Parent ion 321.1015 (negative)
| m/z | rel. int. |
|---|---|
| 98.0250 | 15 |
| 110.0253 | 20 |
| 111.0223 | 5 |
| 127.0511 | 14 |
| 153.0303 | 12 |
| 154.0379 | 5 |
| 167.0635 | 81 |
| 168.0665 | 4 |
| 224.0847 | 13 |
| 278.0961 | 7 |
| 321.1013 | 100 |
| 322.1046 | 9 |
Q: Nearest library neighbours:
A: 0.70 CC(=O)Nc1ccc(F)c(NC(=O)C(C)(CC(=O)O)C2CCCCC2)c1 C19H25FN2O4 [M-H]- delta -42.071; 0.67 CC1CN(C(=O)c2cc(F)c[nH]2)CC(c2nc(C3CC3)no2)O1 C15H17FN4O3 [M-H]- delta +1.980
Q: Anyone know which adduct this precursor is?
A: [M-H]-
Q: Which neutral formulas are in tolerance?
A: C13H22O7S (+0.5 ppm), C16H19ClN2O3 (+1.1 ppm), C12H15ClN8O (+9.4 ppm); 60 CHNOPSFCl formulas within 10 ppm
Q: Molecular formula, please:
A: C16H19ClN2O3
Q: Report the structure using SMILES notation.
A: CC(C)C(C(=O)N1CC2(CNC(=O)O2)C1)c1cccc(Cl)c1
Q: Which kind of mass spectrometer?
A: Bruker timsTOF Pro 2
Q: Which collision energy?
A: 20/40/60 eV combined
Q: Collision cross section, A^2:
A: 176.3
